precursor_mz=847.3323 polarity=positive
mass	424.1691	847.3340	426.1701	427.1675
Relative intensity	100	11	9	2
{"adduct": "[2M+H]+", "formula": "C23H25N3O3S", "precursor_ion": "C46H51N6O6S2+", "fragments": "424.1691 C23H26N3O3S+", "instrument": "Bruker timsTOF Pro 2", "collision_energy": "20 eV", "ccs": "285.0"}
